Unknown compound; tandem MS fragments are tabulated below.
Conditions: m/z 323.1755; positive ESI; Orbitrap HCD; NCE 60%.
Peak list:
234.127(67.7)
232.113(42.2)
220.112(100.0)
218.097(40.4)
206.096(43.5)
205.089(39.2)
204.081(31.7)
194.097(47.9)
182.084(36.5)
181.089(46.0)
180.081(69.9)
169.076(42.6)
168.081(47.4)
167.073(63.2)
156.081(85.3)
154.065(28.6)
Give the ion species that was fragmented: [M+H]+
What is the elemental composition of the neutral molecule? C20H22N2O2
Annotated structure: CC=C1CN2CCC34C(=Nc5ccccc53)C2CC1C4C(=O)OC
Title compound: Strictamine
Organisms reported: Vinca minor, Rhazya stricta, Alstonia scholaris, Tabernaemontana bovina and 5 more
